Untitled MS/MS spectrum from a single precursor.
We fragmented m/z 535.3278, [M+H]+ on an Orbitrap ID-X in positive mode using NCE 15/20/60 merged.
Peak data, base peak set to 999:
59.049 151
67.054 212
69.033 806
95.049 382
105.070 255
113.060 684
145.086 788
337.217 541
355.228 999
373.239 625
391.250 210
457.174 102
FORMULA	C30H46O8
SMILES	COC1CC(OC2CCC3(C)C4CCC5(C)C(C6=CC(=O)OC6)CCC5(O)C4CCC3(O)C2)OC(C)C1O
NAME	Periplocymarin
MAIN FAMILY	Apocynaceae
